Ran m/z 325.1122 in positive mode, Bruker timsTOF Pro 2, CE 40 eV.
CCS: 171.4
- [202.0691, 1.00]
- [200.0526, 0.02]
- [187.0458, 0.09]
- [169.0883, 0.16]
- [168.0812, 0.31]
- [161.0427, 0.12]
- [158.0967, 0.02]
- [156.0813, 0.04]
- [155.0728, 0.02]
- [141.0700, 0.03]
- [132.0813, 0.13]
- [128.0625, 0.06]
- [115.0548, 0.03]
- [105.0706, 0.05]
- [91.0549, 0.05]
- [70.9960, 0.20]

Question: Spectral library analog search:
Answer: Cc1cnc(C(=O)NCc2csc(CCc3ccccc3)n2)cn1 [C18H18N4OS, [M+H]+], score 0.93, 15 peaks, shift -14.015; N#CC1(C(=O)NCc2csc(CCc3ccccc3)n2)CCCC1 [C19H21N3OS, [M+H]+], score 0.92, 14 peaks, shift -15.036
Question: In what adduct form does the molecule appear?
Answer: [M+H]+
Question: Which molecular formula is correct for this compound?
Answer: C17H16N4OS
Question: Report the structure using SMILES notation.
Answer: O=C(NCc1csc(CCc2ccccc2)n1)c1cnccn1
